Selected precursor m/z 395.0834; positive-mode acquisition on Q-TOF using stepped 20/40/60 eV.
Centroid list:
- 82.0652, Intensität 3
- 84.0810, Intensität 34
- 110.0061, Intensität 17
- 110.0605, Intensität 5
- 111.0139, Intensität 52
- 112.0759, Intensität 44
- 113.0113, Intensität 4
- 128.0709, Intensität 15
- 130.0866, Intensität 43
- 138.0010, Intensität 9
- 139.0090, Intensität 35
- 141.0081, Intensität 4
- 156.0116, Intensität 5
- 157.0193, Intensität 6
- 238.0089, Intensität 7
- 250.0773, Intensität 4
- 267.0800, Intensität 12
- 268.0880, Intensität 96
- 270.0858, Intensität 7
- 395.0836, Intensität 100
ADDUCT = [M+H]+
FORMULA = C18H19ClN2O4S
GROUPS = carboxylic acid; amide; benzene ring; piperidine; thiazole; aryl chloride
SMILES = C(Oc1ccc(Cl)cc1)c1nc(CC(=O)N2CCCC(C(=O)O)C2)cs1
